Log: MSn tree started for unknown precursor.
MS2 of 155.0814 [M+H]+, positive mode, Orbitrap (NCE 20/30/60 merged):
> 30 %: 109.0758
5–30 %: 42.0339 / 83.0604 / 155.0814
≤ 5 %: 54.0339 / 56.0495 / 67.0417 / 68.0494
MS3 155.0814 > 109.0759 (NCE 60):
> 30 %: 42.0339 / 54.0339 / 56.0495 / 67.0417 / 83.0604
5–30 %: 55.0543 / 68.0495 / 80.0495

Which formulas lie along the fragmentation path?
C7H11N2O2+ -(CH2O2)-> C6H9N2+
- Molecular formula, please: C7H10N2O2
- Structure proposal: Cc1cnn(C(C)C(=O)O)c1
